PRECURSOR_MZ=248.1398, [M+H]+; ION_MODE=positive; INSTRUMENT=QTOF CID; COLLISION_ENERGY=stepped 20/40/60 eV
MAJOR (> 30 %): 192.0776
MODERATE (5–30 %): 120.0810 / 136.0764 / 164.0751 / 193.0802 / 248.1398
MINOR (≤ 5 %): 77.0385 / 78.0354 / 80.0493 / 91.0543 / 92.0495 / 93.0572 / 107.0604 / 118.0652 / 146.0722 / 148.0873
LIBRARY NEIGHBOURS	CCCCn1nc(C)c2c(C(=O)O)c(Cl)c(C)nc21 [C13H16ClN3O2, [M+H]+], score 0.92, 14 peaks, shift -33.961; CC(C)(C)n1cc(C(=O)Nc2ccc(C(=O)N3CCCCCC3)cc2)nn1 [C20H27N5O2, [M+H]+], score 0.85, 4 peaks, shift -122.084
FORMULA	C13H17N3O2
SMILES	Cc1cc(C(=O)O)c2c(C)nn(C(C)(C)C)c2n1
NAME	1-tert-butyl-3,6-dimethyl-1H-pyrazolo[3,4-b]pyridine-4-carboxylic acid
